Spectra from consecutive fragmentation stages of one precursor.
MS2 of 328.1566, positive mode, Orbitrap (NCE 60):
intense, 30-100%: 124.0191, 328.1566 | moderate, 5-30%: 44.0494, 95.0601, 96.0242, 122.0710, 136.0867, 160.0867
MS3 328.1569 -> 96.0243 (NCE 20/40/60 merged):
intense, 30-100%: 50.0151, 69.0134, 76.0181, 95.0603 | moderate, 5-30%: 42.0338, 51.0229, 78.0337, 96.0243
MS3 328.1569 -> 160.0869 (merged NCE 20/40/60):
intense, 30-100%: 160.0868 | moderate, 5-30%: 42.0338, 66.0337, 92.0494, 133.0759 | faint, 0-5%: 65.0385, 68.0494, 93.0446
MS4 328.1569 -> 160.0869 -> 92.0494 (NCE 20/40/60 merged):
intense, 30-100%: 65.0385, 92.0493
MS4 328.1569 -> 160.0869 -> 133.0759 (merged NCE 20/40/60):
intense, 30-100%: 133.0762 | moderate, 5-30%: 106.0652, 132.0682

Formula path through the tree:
C17H19FN5O+ -(C12H16N4O)-> C5H3FN+
C17H19FN5O+ -(C8H9FN2O)-> C9H10N3+ -(C3H4N2)-> C6H6N+
C17H19FN5O+ -(C8H9FN2O)-> C9H10N3+ -(CHN)-> C8H9N2+
1. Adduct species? [M+H]+
2. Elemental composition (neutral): C17H18FN5O
3. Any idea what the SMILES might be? Cc1cc(N2CC3CN(C(=O)c4ccncc4F)CC3C2)ncn1
